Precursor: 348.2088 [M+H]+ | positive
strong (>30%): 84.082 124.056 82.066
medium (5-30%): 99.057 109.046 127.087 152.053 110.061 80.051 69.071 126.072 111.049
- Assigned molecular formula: C19H26FN3O2
- Substructure-indicative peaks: 109.046 = fluorobenzyl, 84.082 = tetrahydropyridinium (piperidine type), 69.071 = prenyl cation
- Canonical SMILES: CC(C)=CCN1CCC(NC(=O)C(=O)Nc2ccc(C)c(F)c2)CC1
- Any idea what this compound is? N'-(3-fluoro-4-methylphenyl)-N-[1-(3-methylbut-2-en-1-yl)piperidin-4-yl]ethanediamide
- MS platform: Bruker timsTOF Pro 2
- Which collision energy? 60 eV
- Collision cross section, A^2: 193.9
